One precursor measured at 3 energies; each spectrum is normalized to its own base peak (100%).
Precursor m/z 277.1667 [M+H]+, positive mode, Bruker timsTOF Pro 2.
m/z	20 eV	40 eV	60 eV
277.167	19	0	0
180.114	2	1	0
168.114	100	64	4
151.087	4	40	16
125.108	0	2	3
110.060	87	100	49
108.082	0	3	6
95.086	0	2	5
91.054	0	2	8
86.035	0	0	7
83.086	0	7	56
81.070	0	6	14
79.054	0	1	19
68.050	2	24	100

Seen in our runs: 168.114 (C8H14N3O+) tops the low-energy scan, 68.050 (C4H6N+) tops the high-energy scan.
formula	C14H20N4O2
smiles	Cc1noc(C)c1CNc1nnc(C2CCCCC2)o1
